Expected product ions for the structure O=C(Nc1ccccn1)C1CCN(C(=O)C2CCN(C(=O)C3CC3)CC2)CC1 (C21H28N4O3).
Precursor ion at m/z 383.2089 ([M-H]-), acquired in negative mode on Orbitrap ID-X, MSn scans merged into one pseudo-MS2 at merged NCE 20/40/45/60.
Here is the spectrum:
+++ (30-100%):
93.0457 [C5H5N2-], 383.2087 [C21H27N4O3-]
++ (5-30%):
40.0191 [C2H2N-], 41.9983 [CNO-], 66.0348 [C4H4N-], 84.0451 [C4H6NO-], 204.1140 [C11H14N3O-], 289.1556 [C16H21N2O3-]
+ (0-5%):
50.0035 [C3N-], 110.0609 [C6H8NO-], 195.1135 [C10H15N2O2-]
